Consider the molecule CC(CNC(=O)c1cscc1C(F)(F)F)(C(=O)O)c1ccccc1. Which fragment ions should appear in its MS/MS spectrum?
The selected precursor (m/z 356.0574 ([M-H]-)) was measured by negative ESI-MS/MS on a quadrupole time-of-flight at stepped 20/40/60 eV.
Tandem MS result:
Dominant (> 30 %): 193.990 [C6H3F3NOS-] | Intermediate (5–30 %): 80.980 [C4HS-] 150.984 [C5H2F3S-] | Minor (≤ 5 %): 110.971 [C5FS-] 130.978 [C5HF2S-] 356.058 [C16H13F3NO3S-]
CCS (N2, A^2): 175.4
